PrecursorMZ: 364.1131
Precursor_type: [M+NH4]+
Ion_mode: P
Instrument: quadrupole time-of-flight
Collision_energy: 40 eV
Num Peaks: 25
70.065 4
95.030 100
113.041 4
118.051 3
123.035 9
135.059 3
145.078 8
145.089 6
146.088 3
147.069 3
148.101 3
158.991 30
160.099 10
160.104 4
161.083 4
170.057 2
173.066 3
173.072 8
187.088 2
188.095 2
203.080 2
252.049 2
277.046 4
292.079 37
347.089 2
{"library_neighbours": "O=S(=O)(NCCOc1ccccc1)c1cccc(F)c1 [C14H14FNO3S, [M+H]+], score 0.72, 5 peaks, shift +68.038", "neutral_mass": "346.0787", "formula": "C17H15FN2O3S", "smiles": "CC(C)(C#N)C(=O)Nc1ccc(S(=O)(=O)c2ccc(F)cc2)cc1"}
